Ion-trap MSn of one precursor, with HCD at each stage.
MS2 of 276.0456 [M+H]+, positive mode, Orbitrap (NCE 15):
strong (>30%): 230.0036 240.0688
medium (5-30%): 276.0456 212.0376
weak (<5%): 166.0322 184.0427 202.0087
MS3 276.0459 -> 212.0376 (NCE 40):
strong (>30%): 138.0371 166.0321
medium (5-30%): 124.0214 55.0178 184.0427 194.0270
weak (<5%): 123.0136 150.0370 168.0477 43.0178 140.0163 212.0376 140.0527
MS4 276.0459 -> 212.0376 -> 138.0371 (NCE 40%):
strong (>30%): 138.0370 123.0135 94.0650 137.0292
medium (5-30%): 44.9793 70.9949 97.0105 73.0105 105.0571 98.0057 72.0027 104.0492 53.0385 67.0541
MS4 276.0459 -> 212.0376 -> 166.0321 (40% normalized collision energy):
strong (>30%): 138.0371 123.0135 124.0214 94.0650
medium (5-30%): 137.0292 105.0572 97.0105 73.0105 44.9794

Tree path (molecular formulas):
C11H15ClNO3S+ -(C2H5Cl)-> C9H10NO3S+ -(C2H2O3)-> C7H8NS+
C11H15ClNO3S+ -(C2H5Cl)-> C9H10NO3S+ -(CH2O2)-> C8H8NOS+
Assigned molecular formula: C11H14ClNO3S. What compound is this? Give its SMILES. CCOC(=O)C(=C(O)C(C)Cl)c1nc(C)cs1.
